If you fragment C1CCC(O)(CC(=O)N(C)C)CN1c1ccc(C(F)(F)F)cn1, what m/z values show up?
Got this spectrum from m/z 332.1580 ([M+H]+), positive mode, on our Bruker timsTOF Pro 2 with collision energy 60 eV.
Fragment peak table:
strong (>30%): 77.039 146.022 163.048 175.049 213.065 225.064 241.095
medium (5-30%): 72.044 79.054 199.051 200.058 226.071
Collision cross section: 170.4
